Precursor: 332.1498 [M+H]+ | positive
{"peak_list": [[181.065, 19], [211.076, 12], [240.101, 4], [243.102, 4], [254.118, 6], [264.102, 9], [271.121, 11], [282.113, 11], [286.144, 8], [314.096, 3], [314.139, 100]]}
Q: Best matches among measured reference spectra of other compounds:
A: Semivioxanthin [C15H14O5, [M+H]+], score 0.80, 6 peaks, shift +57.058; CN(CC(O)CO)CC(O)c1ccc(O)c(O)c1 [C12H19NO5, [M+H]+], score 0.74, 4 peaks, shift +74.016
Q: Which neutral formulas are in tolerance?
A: C9H23F2N7S2 (+0.2 ppm), C11H27ClN3O4P (-0.7 ppm), C9H23FN5O5P (+1.3 ppm), C18H21NO5 (+1.7 ppm), C19H17N5O (-2.4 ppm); 21 CHNOPSFCl formulas within 5 ppm
Q: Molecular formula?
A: C18H21NO5
Q: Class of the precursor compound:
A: Alkaloids and derivatives > Amaryllidaceae alkaloids > Tazettine-type amaryllidaceae alkaloids
Q: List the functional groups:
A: alcohol; methoxy; tertiary amine; benzene ring; pyrrolidine
Q: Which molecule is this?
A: Tazettine
Q: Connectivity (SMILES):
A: COC1C=CC23c4cc5c(cc4COC2(O)CN(C)C3C1)OCO5
Q: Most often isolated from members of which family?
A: Amaryllidaceae
Q: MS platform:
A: Orbitrap ID-X
Q: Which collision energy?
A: NCE 30
